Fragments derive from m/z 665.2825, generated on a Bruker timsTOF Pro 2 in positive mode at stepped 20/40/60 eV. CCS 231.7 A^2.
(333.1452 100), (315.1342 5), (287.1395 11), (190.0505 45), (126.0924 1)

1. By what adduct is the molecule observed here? [2M+H]+
2. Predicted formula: C17H20N2O5
3. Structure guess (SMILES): CC1Oc2c(cccc2C(=O)N2CCCC(C)(C(=O)O)C2)NC1=O
